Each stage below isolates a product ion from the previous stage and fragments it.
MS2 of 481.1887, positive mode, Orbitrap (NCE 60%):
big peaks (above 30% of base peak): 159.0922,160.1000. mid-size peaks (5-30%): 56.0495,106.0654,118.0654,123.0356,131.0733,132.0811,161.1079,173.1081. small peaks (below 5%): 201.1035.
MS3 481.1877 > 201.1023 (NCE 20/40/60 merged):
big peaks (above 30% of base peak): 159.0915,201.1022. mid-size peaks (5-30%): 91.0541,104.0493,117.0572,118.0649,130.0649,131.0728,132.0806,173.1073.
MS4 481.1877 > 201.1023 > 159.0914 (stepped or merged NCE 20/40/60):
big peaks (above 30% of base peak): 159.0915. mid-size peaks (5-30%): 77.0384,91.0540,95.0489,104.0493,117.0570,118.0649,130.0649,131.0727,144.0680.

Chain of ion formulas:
C25H26FN4O5+ -(C13H13FN2O4)-> C12H13N2O+ -(C2H2O)-> C10H11N2+
{"adduct": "[M+H]+", "formula": "C25H25FN4O5", "smiles": "CCOC(=O)c1nn(-c2ccc(F)cc2)c(=O)cc1OCC(=O)N1CCN(c2ccccc2)CC1"}
